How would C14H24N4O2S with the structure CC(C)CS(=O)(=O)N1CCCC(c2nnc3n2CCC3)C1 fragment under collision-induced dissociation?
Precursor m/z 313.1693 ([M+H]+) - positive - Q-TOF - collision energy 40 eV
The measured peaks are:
mz = [110.072,123.083,124.088,136.088,150.103,160.088,162.104,163.109,164.118,191.130,193.146,313.170]
intensity = [59,20,18,100,16,25,16,17,92,44,93,92]
ion = ["C5H8N3+","","C6H10N3+","C7H10N3+","C8H12N3+","C9H10N3+","C9H12N3+","","C9H14N3+","C10H15N4+","C10H17N4+","C14H25N4O2S+"]
CCS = 171.4
